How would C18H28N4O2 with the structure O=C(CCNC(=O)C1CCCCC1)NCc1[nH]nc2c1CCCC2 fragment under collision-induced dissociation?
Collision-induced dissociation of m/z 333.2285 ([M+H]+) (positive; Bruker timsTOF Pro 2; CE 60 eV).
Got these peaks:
           mz    norm. int.           ion
      80.0496             2        C5H6N+
      81.0701             3         C6H9+
      83.0856            32        C6H11+
      91.0542             2         C7H7+
     107.0607            19       C6H7N2+
     108.0814             5       C7H10N+
     135.0920           100      C8H11N2+
